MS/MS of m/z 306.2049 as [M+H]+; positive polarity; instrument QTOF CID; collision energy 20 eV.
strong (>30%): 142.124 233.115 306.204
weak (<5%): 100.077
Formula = C14H23N7O
Smiles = CCN(CC)C(=O)CCCNc1nc(N)c2cnn(C)c2n1
